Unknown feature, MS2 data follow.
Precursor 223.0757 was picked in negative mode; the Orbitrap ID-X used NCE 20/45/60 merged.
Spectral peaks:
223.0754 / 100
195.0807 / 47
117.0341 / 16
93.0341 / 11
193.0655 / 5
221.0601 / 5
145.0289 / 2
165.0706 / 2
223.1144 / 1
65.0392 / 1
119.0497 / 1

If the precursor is [M-H]-, then M = 223.0757 + 1.0073 = 224.0830 Da.
5 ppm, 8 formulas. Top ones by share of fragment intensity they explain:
C5H10F2N6O2 -1.6 ppm, 92%
C15H12O2 -3.4 ppm, 100%
C8H9FN6O +3.5 ppm, 33%
C6H14FN4O2P -3.9 ppm, 100%
C7H14ClFN4O -4.6 ppm, 86%
Candidate C15H12O2 preferred (-3.4 ppm, RDBE 10); candidates such as C6H14FN4O2P achieve the same coverage only with more heteroatom kinds.
Fragments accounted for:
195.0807 C14H11O-, loss of carbon monoxide (CO)
117.0341 C8H5O-, loss of C7H6O
93.0341 C6H5O-, loss of C9H6O
The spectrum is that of 2-Hydroxychalcone, C15H12O2, SMILES O=C(C=Cc1ccccc1O)c1ccccc1.
